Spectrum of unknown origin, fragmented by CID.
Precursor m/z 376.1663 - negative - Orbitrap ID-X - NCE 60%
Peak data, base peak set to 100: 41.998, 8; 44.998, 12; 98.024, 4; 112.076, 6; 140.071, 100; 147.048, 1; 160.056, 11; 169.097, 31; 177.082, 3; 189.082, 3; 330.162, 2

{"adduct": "[M+HCOO]-", "diagnostic_ions": "41.998 = cyanate", "formula": "C18H22FN3O2", "smiles": "CC(C)NC(=O)C1CC(=O)N(CCc2c[nH]c3ccc(F)cc23)C1"}
